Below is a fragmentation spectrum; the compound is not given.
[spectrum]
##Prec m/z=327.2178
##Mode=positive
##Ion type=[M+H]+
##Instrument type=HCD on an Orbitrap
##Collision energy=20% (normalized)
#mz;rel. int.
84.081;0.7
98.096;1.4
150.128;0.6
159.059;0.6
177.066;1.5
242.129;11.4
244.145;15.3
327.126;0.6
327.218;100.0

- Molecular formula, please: C19H26N4O
- Which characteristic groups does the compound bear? amide, tertiary amine, pyridine, piperidine, imidazole
- Give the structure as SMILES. Cc1ccn2cc(C(=O)N3CCC(N4CCCCC4)CC3)nc2c1
